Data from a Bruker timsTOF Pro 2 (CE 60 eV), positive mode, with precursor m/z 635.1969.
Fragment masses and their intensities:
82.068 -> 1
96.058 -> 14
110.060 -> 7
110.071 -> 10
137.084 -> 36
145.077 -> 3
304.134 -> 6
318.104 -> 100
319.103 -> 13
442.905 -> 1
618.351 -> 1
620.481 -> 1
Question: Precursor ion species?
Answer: [2M+H]+
Question: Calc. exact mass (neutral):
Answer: 317.0946
Question: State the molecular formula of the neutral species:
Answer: C14H15N5O2S
Question: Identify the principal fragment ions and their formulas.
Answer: 137.084 C6H9N4+, 110.071 C5H8N3+
Question: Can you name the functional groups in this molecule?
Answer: nitrile, sulfonamide, benzene ring, pyrrolidine
Question: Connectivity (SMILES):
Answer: Cc1cccc(S(=O)(=O)N2CCC(c3nnc[nH]3)C2)c1C#N
